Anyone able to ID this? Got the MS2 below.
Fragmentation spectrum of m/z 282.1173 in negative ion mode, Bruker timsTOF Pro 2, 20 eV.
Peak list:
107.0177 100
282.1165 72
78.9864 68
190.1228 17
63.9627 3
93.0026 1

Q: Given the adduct [M-H]-, what is the neutral mass? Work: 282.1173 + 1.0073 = 283.1246 Da.
Searched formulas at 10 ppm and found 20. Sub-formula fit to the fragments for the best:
C14H21NO3S +1.3 ppm, 100%
C11H22FNO4S -2.8 ppm, 100%
C8H22N5O2PS +4.9 ppm, 100%
Candidate C14H21NO3S preferred (+1.3 ppm, RDBE 5); candidates such as C11H22FNO4S achieve the same coverage only with more heteroatom kinds.
Fragment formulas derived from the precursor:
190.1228 C12H16NO-, loss of C2H4O2S
107.0177 C3H7O2S-, loss of C11H13NO
78.9864 CH3O2S-, loss of C13H17NO
63.9627 O2S-, loss of C14H20NO
Confirmed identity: 2-(ethanesulfonyl)-N-{[3-(propan-2-yl)phenyl]methyl}acetamide, C14H21NO3S, N(Cc1cccc(C(C)C)c1)C(=O)CS(=O)(=O)CC
